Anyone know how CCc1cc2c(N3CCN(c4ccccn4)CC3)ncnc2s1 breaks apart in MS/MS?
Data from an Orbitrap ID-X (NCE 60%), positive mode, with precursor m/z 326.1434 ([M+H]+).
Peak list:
strong (>30%): 121.0757 [C7H9N2+] 147.0914 [C9H11N2+] 191.0511 [C9H9N3S+] 206.0746 [C10H12N3S+]
medium (5-30%): 44.0493 [C2H6N+] 96.0440 132.0680 [C8H8N2+] 163.0323 [C8H7N2S+] 179.0638 232.0907 [C12H14N3S+]
weak (<5%): 78.0335 [C5H4N+] 94.0647 105.0445 [C6H5N2+] 119.0600 [C7H7N2+] 190.0430 [C9H8N3S+] 217.0668 [C11H11N3S+]
